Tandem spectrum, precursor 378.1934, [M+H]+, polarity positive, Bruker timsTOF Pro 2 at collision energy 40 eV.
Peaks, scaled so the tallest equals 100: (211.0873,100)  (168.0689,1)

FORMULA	C21H23N5O2
PRECURSOR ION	C21H24N5O2+
SMILES	Cc1noc(C2CCCN(C(=O)c3cc(C4CC4)nn3-c3ccccc3)C2)n1
